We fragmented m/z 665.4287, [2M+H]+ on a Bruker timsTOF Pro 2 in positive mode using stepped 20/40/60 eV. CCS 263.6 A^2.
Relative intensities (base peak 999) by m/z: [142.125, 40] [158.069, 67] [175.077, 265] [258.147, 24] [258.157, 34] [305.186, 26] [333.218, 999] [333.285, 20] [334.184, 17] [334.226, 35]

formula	C19H28N2O3
smiles	CC1C(N(C)CCO)CCN1C(=O)c1cccc(C2CCOC2)c1
